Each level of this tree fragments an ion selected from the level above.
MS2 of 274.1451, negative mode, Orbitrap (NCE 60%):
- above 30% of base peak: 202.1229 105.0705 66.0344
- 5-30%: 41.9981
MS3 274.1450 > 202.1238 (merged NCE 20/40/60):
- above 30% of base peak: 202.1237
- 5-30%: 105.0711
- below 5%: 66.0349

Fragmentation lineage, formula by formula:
C16H20NO3- -(C3H4O2)-> C13H16NO-
Adduct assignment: [M-H]-
Which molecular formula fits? C16H21NO3
Translate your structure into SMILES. O=C(O)CCN(CC1CC1)C(=O)c1ccc(C)c(C)c1
